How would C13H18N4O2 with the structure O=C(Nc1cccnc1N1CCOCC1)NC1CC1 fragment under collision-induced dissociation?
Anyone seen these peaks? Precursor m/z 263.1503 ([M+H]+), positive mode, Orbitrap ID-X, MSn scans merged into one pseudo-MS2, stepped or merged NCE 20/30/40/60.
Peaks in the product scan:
180.1131 1000 | 206.0924 758 | 162.0661 400 | 136.0868 309 | 120.0555 275 | 263.1502 215 | 93.0446 202 | 134.0711 105 | 136.0504 65 | 135.0790 60 | 82.0286 55 | 111.0551 47 | 137.0345 44 | 119.0602 42 | 94.0524 34 | 107.0602 31
